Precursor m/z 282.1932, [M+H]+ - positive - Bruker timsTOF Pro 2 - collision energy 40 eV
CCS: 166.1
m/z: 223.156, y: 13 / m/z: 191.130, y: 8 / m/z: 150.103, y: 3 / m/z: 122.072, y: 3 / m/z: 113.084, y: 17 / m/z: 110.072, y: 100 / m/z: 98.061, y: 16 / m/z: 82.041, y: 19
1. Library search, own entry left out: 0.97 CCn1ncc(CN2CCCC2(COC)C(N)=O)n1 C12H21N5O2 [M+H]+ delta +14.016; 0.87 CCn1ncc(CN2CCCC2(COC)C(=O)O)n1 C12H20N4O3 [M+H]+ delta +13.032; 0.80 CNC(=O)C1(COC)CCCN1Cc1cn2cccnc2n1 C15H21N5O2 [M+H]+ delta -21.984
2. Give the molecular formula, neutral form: C13H23N5O2
3. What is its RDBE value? 5
4. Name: 1-[(2-ethyl-2H-1,2,3-triazol-4-yl)methyl]-2-(methoxymethyl)-N-methylpyrrolidine-2-carboxamide
5. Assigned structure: CCn1ncc(CN2CCCC2(COC)C(=O)NC)n1
